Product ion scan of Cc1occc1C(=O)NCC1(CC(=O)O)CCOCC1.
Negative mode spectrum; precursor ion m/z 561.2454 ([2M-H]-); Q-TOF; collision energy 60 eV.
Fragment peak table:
81.0343 12 C5H5O-
123.0329 3 C6H5NO2-
137.0490 6 C7H7NO2-
142.0886 9 C7H12NO2-
208.1335 8 C12H18NO2-
236.1283 100 C13H18NO3-
262.1072 7
280.1190 59 C14H18NO5-
